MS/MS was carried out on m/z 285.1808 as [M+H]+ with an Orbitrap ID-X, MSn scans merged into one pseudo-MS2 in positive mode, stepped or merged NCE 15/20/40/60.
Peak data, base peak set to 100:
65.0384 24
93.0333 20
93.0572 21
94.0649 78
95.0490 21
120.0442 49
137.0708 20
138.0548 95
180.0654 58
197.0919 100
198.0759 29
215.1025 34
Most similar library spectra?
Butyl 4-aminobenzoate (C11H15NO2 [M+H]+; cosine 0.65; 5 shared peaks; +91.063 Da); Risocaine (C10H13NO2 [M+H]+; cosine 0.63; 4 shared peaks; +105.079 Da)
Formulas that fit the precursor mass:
C14H24N2O4 (-0.3 ppm), C12H26F2N2OS (+0.5 ppm), C11H25FN2O5 (-4.3 ppm), C15H25FN2S (+4.5 ppm); 6 CHNOPSFCl formulas within 5 ppm
Write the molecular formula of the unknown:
C14H24N2O4
Main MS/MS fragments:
197.0919 C9H13N2O3+; 180.0654 C9H10NO3+; 138.0548 C7H8NO2+; 120.0442 C7H6NO+; 94.0649 C6H8N+
What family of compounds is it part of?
Amino acids, peptides, and analogues
Name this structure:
Oseltamivir acid
Which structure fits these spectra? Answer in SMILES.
CCC(CC)OC1C=C(C(=O)O)CC(N)C1NC(C)=O
